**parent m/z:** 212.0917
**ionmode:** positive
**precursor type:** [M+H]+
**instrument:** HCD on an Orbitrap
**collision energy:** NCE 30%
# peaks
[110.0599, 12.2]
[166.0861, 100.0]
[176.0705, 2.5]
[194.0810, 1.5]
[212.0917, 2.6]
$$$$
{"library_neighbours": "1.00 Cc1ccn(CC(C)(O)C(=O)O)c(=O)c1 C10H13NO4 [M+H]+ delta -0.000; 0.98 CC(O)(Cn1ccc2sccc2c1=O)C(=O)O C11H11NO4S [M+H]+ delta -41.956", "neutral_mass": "211.0845", "formula": "C10H13NO4", "groups": "carboxylic acid, alcohol, pyridine", "name": "2-hydroxy-2-methyl-3-(6-methyl-2-oxo-1,2-dihydropyridin-1-yl)propanoic acid", "smiles": "Cc1cccc(=O)n1CC(C)(O)C(=O)O"}
